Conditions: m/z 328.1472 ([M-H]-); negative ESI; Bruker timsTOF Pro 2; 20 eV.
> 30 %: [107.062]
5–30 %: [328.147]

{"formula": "C18H20FN3O2", "precursor_ion": "C18H19FN3O2-", "smiles": "Cc1ccc(NC(=O)NCC2CCOC2c2ccc(F)cc2)cn1", "name": "3-{[(2R,3S)-2-(4-fluorophenyl)oxolan-3-yl]methyl}-1-(6-methylpyridin-3-yl)urea"}
